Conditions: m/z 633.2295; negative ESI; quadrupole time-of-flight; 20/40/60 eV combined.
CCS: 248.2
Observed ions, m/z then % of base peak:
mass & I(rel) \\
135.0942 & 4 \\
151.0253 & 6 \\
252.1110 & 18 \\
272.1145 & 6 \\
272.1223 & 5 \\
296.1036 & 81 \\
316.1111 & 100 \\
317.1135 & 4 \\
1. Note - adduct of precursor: [2M-H]-
2. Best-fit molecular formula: C16H16FN3O3
3. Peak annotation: 296.1036 C16H14N3O3-
4. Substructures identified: carboxylic acid; amide; benzene ring; pyrimidine; aryl fluoride
5. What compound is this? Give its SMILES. Cc1ncc(C(=O)Nc2cc(C(=O)O)ccc2F)c(C(C)C)n1
